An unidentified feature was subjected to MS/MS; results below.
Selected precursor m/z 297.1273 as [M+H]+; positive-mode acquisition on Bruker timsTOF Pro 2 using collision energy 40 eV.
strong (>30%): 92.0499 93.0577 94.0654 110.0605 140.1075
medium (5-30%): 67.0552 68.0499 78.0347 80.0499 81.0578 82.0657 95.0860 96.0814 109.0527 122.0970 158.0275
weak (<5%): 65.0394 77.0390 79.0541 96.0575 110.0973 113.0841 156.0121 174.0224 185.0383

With [M+H]+ as the ion type, we get M = 297.1273 - 1.0073 = 296.1200.
Formula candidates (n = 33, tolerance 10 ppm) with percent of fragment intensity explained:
C12H14F2N6O +1.0 ppm, 99%
C14H20N2O3S +1.9 ppm, 99%
C9H15F3N6O2 -2.8 ppm, 94%
C8H21N6O2PS +5.4 ppm, 99%
C14H17FN2O4 +9.4 ppm, 94%
Fragment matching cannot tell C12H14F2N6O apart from C14H20N2O3S; the correct formula is C14H20N2O3S (+1.9 ppm, RDBE 6).
Fragment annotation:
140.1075 C8H14NO+, loss of C6H7NO2S
110.0605 C6H8NO+, loss of C8H13NO2S
109.0527 C6H7NO+, loss of C8H14NO2S
94.0654 C6H8N+, loss of C8H13NO3S
93.0577 C6H7N+, loss of C8H14NO3S
92.0499 C6H6N+, loss of C8H15NO3S
82.0657 C5H8N+, loss of C9H13NO3S
Fragmentation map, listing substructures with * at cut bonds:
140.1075 *N1CCC(C2CCOC2)C1
94.0654 *c1ccc(C)nc1
93.0577 *c1ccc(C)nc1
92.0499 *c1ccc(C)nc1
Confirmed: n1cc(S(=O)(=O)N2CCC(C3CCOC3)C2)ccc1C (C14H20N2O3S).
Note: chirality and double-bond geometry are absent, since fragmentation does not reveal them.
